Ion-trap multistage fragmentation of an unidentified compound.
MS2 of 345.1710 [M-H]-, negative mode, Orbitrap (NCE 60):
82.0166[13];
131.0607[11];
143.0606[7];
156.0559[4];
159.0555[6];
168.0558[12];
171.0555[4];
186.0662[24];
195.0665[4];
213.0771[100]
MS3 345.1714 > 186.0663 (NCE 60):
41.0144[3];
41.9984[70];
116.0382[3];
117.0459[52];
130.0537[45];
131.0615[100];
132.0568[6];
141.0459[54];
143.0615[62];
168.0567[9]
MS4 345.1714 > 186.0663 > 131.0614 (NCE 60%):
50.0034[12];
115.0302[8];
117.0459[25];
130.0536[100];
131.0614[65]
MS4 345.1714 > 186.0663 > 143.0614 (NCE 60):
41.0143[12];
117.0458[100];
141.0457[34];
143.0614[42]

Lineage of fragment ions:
C21H21N4O- -(C11H13N)-> C10H8N3O- -(C2HNO)-> C8H7N2-
C21H21N4O- -(C11H13N)-> C10H8N3O- -(CHNO)-> C9H7N2-
FORMULA	C21H22N4O
SMILES	C1C(O)=C(c2nc3ccccc3[nH]2)C(=N)N1C(C)CCc1ccccc1
